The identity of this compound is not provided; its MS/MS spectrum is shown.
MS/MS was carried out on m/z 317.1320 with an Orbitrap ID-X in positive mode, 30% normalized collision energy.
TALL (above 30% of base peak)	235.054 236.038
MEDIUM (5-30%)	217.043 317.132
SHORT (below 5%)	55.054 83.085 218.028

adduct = [M+H]+
formula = C17H20N2O2S
smiles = COc1ccccc1-c1nc(C(=O)NC2CCCCC2)cs1
